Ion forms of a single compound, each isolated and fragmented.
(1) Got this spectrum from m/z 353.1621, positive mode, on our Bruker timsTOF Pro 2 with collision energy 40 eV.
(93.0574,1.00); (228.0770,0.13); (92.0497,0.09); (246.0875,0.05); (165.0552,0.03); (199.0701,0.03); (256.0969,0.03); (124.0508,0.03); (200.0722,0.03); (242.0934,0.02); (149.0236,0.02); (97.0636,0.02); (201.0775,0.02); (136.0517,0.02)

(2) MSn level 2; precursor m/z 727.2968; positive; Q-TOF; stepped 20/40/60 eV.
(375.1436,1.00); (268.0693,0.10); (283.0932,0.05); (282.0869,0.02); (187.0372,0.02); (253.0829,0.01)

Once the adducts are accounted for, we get 352.1548 from 353.1621 as [M+H]+; 352.1538 from 727.2968 as [2M+Na]+.
From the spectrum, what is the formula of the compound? C19H20N4O3
Which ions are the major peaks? from the [2M+Na]+ precursor, 375.1436 C19H20N4NaO3+, 268.0693 C12H11N3NaO3+
Structural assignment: CCOc1cc(C(=O)Nc2ccn(C)n2)ccc1OCc1ccncc1
Common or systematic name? 3-ethoxy-N-(1-methyl-1H-pyrazol-3-yl)-4-[(pyridin-4-yl)methoxy]benzamide
